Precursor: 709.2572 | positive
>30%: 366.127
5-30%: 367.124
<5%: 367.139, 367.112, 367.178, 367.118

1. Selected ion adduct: [2M+Na]+
2. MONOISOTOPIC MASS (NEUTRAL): 343.1354
3. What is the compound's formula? C18H21N3O2S
4. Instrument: Bruker timsTOF Pro 2
5. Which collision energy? stepped 20/40/60 eV
6. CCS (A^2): 258.6
